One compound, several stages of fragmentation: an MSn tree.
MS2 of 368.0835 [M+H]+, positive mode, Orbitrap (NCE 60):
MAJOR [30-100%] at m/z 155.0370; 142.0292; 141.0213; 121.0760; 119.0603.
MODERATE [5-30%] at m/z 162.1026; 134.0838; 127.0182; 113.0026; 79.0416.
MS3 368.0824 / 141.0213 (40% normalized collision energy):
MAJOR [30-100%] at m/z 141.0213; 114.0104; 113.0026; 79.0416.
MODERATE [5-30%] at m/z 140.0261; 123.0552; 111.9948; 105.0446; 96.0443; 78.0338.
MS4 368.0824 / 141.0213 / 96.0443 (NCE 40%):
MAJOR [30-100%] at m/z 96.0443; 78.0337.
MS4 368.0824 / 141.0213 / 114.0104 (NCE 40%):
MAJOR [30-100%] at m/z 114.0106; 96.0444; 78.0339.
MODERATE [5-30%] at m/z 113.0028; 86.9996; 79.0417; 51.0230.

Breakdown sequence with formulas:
C16H19ClN3O3S+, minus C10H13NO3S gives C6H6ClN2+, minus CHN gives C5H5ClN+
Provide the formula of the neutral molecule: C16H18ClN3O3S
Name: 1-(3-chloropyridin-4-yl)-4-(4-methoxybenzenesulfonyl)piperazine
Putative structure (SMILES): c1(OC)ccc(S(=O)(=O)N2CCN(c3ccncc3Cl)CC2)cc1
